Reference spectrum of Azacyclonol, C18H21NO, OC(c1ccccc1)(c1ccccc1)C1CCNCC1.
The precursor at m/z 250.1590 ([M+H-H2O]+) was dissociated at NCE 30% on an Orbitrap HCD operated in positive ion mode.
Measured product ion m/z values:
250.1591 999 C18H20N+
181.1012 267 C14H13+
167.0853 313 C13H11+
143.0852 855 C11H11+
132.0804 790 C9H10N+
91.0538 999 C7H7+
82.0647 275 C5H8N+
56.0492 452 C3H6N+
